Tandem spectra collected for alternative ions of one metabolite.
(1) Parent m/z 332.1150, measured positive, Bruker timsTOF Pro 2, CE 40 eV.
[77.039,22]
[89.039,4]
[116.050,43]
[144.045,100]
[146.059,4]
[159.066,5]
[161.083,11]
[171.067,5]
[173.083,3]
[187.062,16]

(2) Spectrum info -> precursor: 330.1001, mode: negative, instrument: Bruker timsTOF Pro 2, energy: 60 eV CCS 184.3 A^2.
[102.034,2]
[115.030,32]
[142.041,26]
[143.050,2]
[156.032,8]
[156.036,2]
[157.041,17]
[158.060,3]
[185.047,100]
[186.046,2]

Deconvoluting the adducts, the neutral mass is 331.1077 from 332.1150 as [M+H]+, 331.1074 from 330.1001 as [M-H]-.
{"formula": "C18H13N5O2", "fragments": "from the [M+H]+ precursor, 187.062 C9H7N4O+, 161.083 C8H9N4+, 144.045 C9H6NO+, 116.050 C8H6N+, 77.039 C6H5+", "smiles": "O=C(Nc1cccc(-c2nnc[nH]2)c1)c1cc(-c2ccccc2)no1"}
